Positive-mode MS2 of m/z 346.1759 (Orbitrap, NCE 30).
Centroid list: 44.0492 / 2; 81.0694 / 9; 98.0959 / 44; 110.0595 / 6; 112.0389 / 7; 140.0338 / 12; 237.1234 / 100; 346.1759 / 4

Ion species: [M+H]+. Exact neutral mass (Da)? 345.1689. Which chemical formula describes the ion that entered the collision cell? C18H24N3O4+. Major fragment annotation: 237.1234 C12H17N2O3+; 140.0338 C6H6NO3+; 112.0389 C5H6NO2+; 98.0959 C6H12N+; 81.0694 C6H9+. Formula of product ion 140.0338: C6H6NO3+. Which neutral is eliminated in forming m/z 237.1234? C6H7NO. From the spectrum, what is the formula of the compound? C18H23N3O4. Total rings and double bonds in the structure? 9. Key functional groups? amide; imide; pyridine; piperidine. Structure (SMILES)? Cc1cc(OCC2CCCN(C(=O)CN3C(=O)CCC3=O)C2)ccn1.
